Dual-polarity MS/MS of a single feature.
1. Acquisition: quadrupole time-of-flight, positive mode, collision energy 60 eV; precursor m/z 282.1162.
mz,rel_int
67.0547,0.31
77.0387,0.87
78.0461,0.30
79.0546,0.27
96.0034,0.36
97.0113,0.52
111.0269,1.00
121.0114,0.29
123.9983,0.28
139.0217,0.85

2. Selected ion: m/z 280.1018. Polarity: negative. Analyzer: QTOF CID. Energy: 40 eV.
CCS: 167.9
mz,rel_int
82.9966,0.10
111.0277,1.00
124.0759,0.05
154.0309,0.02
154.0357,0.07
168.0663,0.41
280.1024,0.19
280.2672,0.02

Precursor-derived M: 281.1089 from 282.1162 as [M+H]+, 281.1091 from 280.1018 as [M-H]-.
- Formula: C14H19NO3S
- MS2 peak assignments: from the [M-H]- precursor, 168.0663 C8H10NO3-, 124.0759 C7H10NO-, 111.0277 C6H7S-, 82.9966 C4H3S-
- Resolved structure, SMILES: CCc1ccsc1C(=O)NC1CCCCC1C(=O)O
- Proper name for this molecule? 2-(3-ethylthiophene-2-amido)cyclohexane-1-carboxylic acid
